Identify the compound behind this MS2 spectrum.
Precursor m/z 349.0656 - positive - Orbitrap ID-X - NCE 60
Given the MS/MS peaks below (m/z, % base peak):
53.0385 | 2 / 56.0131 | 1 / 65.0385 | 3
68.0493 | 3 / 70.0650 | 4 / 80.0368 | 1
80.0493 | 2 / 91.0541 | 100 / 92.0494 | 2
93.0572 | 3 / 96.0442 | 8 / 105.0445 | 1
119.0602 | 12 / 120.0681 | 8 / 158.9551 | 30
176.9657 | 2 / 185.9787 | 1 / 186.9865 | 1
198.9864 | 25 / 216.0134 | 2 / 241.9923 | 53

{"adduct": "[M+H]+", "formula": "C15H17BrN4O", "smiles": "O=C(NCc1ccccc1)N1CC(Cn2cc(Br)cn2)C1"}
